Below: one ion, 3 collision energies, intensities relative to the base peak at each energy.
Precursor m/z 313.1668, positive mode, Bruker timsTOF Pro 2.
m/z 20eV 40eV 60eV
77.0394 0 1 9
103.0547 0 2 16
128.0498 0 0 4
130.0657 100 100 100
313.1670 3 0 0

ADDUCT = [M+H]+
FORMULA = C17H20N4O2
NAME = [(1H-indol-7-yl)methyl]({[(2R,5S)-5-(3-methyl-1,2,4-oxadiazol-5-yl)oxolan-2-yl]methyl})amine
SMILES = c12cccc(CNCC3CCC(c4nc(C)no4)O3)c1[nH]cc2
